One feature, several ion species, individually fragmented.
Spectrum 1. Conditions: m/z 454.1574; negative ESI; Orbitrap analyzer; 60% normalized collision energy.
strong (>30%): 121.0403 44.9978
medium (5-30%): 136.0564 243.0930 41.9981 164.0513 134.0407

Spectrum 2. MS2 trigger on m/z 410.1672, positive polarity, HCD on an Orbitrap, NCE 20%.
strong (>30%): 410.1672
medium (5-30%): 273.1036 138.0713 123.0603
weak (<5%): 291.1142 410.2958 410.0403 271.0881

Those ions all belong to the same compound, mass 409.1592 from 454.1574 as [M+HCOO]-; 409.1599 from 410.1672 as [M+H]+.
Formula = C23H21F2N3O2
Fragments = from the [M+HCOO]- precursor, 164.0513 C9H7FNO-; 136.0564 C8H7FN-; 134.0407 C8H5FN-; 121.0403 C6H5N2O-; 41.9981 CNO-
Smiles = Cc1cc(CNC(=O)c2cncc(C(=O)NCc3ccc(F)c(C)c3)c2)ccc1F
